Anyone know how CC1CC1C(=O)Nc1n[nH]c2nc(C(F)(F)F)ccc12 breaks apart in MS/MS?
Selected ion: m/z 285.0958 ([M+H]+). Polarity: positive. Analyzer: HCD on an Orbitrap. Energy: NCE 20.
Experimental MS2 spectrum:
mass/charge RelativeIntensity
55.054 7
83.049 100
203.054 65
285.096 6
